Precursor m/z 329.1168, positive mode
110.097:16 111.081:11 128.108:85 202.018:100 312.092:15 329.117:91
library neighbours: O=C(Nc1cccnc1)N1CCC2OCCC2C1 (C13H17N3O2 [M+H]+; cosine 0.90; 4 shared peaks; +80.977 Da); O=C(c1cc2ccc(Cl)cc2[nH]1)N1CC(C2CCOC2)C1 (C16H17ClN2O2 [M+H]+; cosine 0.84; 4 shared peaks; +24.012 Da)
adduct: [M+H-H2O]+
formula: C14H22N2O6S
fragments: 312.092 C14H18NO5S+; 202.018 C7H8NO4S+; 128.108 C7H14NO+; 111.081 C7H11O+; 110.097 C7H12N+
neutral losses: H3N (ammonia) to 312.092
groups: amide, alcohol, sulfonamide, furan
smiles: Cc1oc(C)c(S(N)(=O)=O)c1C(=O)NCCC1(O)CCCOC1
instrument: Bruker timsTOF Pro 2
collision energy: 20 eV
ccs: 168.0
